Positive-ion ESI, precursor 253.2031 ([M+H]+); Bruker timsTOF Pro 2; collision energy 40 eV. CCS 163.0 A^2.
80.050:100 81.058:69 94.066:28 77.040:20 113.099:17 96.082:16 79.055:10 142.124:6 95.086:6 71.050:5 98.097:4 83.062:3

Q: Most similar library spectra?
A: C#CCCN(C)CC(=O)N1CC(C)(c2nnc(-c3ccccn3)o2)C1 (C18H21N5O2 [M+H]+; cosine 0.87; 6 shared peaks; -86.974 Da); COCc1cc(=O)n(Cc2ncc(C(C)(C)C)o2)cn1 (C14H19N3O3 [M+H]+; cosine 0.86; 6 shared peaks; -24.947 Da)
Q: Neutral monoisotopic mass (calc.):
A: 252.1950
Q: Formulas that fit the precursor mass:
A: C10H25FN4O2 (-1.3 ppm), C13H24N4O (+3.2 ppm)
Q: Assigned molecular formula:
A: C13H24N4O
Q: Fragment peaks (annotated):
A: 142.124 C8H16NO+; 96.082 C6H10N+; 95.086 C7H11+; 94.066 C6H8N+; 81.058 C5H7N+; 80.050 C5H6N+; 79.055 C6H7+; 77.040 C6H5+
Q: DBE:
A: 4
Q: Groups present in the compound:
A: secondary amine
Q: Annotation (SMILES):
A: CCC(NCc1cn(C(C)C)nn1)C1CCCO1
